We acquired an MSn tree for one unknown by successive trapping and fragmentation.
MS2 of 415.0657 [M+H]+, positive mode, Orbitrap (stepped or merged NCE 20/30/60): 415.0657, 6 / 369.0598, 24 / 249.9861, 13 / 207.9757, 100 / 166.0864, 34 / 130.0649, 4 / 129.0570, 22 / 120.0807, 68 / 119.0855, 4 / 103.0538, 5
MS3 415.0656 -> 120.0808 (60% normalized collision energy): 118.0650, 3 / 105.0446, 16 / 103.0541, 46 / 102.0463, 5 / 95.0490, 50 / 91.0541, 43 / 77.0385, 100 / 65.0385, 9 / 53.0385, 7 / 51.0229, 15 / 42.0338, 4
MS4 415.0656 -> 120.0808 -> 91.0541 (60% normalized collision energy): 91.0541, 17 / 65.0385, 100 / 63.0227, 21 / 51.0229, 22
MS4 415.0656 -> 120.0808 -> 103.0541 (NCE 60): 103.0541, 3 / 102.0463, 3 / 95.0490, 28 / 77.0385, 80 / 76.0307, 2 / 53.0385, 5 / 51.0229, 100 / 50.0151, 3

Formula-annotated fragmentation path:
C20H20BrN2O3+ -(C12H10BrNO3)-> C8H10N+ -(CH3N)-> C7H7+
C20H20BrN2O3+ -(C12H10BrNO3)-> C8H10N+ -(H3N)-> C8H7+
formula: C20H19BrN2O3
smiles: O=C(CCn1ccc2c(Br)cccc21)NC(Cc1ccccc1)C(=O)O
